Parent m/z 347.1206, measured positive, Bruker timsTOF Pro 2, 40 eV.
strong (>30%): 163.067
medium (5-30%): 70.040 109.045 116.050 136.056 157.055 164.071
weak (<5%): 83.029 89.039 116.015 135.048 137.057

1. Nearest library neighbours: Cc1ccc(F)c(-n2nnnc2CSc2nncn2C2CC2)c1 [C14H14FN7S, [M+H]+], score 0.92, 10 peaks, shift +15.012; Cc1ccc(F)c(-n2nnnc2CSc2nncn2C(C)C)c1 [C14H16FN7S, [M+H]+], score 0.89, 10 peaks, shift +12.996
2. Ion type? [M+H]+
3. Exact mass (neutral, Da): 346.1124
4. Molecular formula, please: C14H15FN8S
5. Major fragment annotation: 157.055 C5H9N4S+, 116.015 C2H4N4S+, 109.045 C7H6F+
6. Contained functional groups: thioether; benzene ring; aryl fluoride
7. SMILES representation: Nc1nnc(SCc2nnnn2-c2cc(C)ccc2F)n1C1CC1
